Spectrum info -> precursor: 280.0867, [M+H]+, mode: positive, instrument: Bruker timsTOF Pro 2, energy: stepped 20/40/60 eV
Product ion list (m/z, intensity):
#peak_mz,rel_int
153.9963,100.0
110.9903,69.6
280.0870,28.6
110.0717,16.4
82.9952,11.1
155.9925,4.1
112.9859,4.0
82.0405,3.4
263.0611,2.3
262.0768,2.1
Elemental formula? C11H13N5O2S
Assigned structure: CCn1ncnc1CNC(=O)c1ccc(C(N)=O)s1
Which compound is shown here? N2-[(1-ethyl-1H-1,2,4-triazol-5-yl)methyl]thiophene-2,5-dicarboxamide
